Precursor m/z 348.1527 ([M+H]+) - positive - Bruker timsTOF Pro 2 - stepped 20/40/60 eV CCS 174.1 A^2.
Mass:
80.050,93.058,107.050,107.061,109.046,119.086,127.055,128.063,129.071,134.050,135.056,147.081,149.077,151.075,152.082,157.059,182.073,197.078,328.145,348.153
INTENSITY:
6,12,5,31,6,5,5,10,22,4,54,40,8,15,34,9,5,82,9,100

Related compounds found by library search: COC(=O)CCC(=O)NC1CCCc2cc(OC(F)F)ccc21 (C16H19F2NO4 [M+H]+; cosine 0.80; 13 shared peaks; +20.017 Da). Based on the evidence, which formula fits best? C18H19F2N3O2. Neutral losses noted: FH (hydrogen fluoride) to 328.145. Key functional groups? urea, benzene ring, pyridine. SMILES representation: c1c(OC(F)F)ccc2c1CCCC2NC(=O)NCc1ccncc1. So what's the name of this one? 3-[6-(difluoromethoxy)-1,2,3,4-tetrahydronaphthalen-1-yl]-1-[(pyridin-4-yl)methyl]urea.
